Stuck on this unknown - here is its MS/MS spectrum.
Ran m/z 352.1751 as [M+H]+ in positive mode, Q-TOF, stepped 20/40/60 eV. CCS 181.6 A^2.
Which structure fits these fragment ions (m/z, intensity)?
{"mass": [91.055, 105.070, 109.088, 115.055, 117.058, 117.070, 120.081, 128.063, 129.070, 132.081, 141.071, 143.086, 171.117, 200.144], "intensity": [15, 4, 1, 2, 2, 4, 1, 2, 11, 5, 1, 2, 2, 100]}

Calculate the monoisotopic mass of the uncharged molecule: 351.1671. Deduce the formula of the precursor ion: C17H21F3N5+. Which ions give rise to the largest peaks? 200.144 C14H18N+, 129.070 C10H9+, 91.055 C7H7+. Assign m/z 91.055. C7H7+. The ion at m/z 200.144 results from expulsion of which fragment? C3H3F3N4. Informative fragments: 91.055 = benzyl/tropylium. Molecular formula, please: C17H20F3N5. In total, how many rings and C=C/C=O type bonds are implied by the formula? 9. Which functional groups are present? tertiary amine; benzene ring; pyrrolidine; trifluoromethyl. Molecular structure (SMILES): FC(F)(F)Cn1nnnc1CN1CC(c2ccccc2)C2CCCC21.
